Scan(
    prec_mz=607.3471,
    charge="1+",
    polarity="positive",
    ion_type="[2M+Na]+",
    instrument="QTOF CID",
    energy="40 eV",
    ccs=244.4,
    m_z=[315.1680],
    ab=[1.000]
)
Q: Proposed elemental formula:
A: C16H24N2O3
Q: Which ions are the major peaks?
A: 315.1680 C16H24N2NaO3+
